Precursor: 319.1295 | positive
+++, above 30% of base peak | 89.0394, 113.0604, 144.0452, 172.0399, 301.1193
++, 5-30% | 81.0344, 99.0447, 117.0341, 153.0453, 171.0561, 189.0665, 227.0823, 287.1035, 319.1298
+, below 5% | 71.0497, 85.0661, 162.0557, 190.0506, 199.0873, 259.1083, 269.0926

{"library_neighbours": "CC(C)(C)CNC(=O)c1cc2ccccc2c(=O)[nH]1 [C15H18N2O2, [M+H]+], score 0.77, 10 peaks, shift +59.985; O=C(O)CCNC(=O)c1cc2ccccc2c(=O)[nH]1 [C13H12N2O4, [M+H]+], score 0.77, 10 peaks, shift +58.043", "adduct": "[M+H]+", "formula": "C16H18N2O5", "neutral_losses": "H2O (water) to 301.1193; CH4O (methanol) to 287.1035", "smiles": "COCC(C)(CC(=O)O)NC(=O)c1cc2ccccc2c(=O)[nH]1", "instrument": "Bruker timsTOF Pro 2", "collision_energy": "stepped 20/40/60 eV"}
